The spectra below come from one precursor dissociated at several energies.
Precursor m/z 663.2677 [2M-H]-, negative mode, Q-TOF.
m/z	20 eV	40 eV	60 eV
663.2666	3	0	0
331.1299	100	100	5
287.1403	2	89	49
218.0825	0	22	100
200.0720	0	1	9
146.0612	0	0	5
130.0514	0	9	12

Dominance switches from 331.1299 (C17H19N2O5-) to 218.0825 (C12H12NO3-) across the collision energy range.
Fragments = 331.1299 C17H19N2O5-, 287.1403 C16H19N2O3-, 218.0825 C12H12NO3-, 130.0514 C5H8NO3-
Formula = C17H20N2O5
Smiles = O=C1Cc2cc(CCCC(=O)N3CCOCC3C(=O)O)ccc2N1
